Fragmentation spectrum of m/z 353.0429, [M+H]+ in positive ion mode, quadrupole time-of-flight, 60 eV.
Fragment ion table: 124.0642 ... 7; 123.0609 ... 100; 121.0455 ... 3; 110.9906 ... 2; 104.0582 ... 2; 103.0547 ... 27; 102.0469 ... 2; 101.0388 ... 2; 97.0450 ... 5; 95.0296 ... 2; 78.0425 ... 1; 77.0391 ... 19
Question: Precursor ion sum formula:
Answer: C15H14FN2O3S2+
Question: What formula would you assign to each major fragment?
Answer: 123.0609 C8H8F+, 103.0547 C8H7+, 97.0450 C6H6F+, 77.0391 C6H5+
Question: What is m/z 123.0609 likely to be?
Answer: C8H8F+
Question: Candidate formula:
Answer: C15H13FN2O3S2
Question: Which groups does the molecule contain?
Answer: benzene ring; thiophene; aryl fluoride
Question: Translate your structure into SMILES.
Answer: Cc1cc(F)ccc1CS(=O)(=O)Cc1noc(-c2ccsc2)n1
